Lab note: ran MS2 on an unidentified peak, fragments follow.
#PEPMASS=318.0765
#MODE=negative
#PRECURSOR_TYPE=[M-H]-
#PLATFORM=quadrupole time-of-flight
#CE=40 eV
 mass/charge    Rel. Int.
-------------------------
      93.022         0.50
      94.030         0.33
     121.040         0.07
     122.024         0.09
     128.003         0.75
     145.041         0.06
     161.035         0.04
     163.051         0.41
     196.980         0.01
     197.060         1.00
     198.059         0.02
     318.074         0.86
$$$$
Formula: C14H14ClN5O2
Smiles: O=C(c1ccc(=O)[nH]c1)N1CCN(c2ncc(Cl)cn2)CC1
